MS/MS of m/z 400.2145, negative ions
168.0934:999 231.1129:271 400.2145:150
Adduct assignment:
[M-H]-
What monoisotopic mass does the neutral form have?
401.2227
Which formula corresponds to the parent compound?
C21H28FN5O2
Substructure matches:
methoxy; urea; benzene ring; piperidine; pyrimidine; aryl fluoride
In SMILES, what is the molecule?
CC(C)c1ncnc(N(C)C2CCCN(C(=O)Nc3cccc(OC)c3)C2)c1F
Instrument:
Orbitrap ID-X
Energy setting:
NCE 20
